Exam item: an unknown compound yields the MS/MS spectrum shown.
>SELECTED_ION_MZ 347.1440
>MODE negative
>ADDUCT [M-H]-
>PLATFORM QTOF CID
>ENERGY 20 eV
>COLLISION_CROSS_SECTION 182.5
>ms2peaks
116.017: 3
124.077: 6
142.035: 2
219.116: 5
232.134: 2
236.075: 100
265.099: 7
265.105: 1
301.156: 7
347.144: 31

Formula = C18H24N2O3S
Smiles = COc1ccccc1C(C)NC(=O)C1CSCN1C(=O)C1CCC1
